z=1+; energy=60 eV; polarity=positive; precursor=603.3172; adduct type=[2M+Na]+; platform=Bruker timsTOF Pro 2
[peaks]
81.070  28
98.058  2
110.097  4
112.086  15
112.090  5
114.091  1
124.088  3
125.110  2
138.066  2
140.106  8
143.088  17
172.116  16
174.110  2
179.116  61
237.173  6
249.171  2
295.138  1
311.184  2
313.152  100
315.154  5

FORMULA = C16H22N2O3
GROUPS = amide; lactam; phenol; benzene ring
SMILES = CC(CCN1CCCC1=O)NC(=O)Cc1ccccc1O
NAME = 2-(2-hydroxyphenyl)-N-[4-(2-oxopyrrolidin-1-yl)butan-2-yl]acetamide
